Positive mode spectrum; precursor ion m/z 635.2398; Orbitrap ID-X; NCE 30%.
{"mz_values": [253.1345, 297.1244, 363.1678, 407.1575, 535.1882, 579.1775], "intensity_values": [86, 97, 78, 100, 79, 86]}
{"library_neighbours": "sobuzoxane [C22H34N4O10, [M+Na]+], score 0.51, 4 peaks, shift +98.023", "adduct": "[M+Na]+", "candidate_formulas": "C32H40N2O8S (+0.1 ppm), C19H42FN6O13P (-4.2 ppm), C28H36N8O6S (+4.5 ppm); 336 CHNOPSFCl formulas within 5 ppm", "formula": "C32H40N2O8S", "precursor_ion": "C32H40N2NaO8S+", "fragments": "579.1775 C28H32N2NaO8S+, 535.1882 C27H32N2NaO6S+, 363.1678 C20H24N2NaO3+", "neutral_losses": "C4H8 (butene) to 579.1775; C5H8O2 (a Boc group, as isobutene + CO2) to 535.1882", "rdbe": "14", "smiles": "c1cc(C)ccc1S(=O)(=O)OCCOCCOCCOc1ccc(C=Cc2ccc(N(C)C(=O)OC(C)(C)C)cc2)cn1"}
